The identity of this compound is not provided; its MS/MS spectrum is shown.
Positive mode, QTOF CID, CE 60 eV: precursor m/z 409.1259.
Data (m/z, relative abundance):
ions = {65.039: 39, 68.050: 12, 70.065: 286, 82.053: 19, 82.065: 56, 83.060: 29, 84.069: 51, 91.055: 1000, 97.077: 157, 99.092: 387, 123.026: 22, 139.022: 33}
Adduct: [M+H]+
Formula: C19H24N2O4S2
Smiles: Cc1ccc(S(=O)(=O)N2CCN(S(=O)(=O)c3ccc(C)cc3)C(C)C2)cc1
Name: 2-methyl-1,4-bis(4-methylbenzenesulfonyl)piperazine
